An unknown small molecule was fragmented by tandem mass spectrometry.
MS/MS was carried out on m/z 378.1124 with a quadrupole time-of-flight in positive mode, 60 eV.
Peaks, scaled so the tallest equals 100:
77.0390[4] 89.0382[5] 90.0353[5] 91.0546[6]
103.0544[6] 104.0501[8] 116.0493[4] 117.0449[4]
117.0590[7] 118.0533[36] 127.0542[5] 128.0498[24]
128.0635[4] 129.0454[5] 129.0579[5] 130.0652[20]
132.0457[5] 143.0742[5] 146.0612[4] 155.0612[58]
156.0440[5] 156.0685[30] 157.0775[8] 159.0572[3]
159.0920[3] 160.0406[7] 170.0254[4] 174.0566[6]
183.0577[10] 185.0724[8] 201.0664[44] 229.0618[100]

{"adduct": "[M+H]+", "formula": "C17H19N3O5S", "smiles": "C1(N(C)C(=O)c2ccc(-n3ncc(C(=O)O)c3C)cc2)CCS(=O)(=O)C1", "name": "1-{4-[(1,1-dioxo-1lambda6-thiolan-3-yl)(methyl)carbamoyl]phenyl}-5-methyl-1H-pyrazole-4-carboxylic acid"}
